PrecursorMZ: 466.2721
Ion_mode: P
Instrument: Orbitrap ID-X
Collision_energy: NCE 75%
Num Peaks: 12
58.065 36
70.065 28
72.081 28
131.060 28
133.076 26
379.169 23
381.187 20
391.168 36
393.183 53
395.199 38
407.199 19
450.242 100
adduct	[M+H]+
neutral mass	465.2641
precursor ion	C28H32N7+
fragments	450.242 C27H28N7+; 395.199 C24H23N6+; 393.183 C24H21N6+; 391.168 C24H19N6+; 379.169 C23H19N6+; 72.081 C4H10N+; 70.065 C4H8N+; 58.065 C3H8N+
formula	C28H31N7
smiles	Cc1cc(N(C)C)ccc1-c1nc2ccc(-c3nc4ccc(N5CCN(C)CC5)cc4[nH]3)cc2[nH]1
name	Methylproamine
